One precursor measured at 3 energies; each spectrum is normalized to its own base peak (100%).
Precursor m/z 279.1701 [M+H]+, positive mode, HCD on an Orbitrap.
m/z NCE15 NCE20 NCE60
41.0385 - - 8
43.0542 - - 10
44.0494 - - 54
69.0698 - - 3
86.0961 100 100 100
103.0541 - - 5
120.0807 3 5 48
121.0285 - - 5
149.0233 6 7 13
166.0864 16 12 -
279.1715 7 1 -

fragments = 166.0864 C9H12NO2+, 120.0807 C8H10N+, 86.0961 C5H12N+, 44.0494 C2H6N+, 43.0542 C3H7+
formula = C15H22N2O3
class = Carboxylic acids and derivatives / Amino acids, peptides, and analogues
smiles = CC(C)CC(N)C(=O)NC(Cc1ccccc1)C(=O)O
name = H-leu-phe-oh
